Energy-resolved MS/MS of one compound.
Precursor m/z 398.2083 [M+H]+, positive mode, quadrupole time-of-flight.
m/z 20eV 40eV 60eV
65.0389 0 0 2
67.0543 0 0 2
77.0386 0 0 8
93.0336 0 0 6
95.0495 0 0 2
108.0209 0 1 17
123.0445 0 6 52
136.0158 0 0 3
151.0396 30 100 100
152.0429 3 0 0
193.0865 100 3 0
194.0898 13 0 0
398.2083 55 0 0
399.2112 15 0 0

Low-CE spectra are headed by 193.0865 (C11H13O3+); high-CE spectra are headed by 151.0396 (C8H7O3+).
1. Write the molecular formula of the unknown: C22H27N3O4
2. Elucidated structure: COc1cc(C(=O)N2CCC(C(=O)Nc3ccccn3)CC2)ccc1OC(C)C
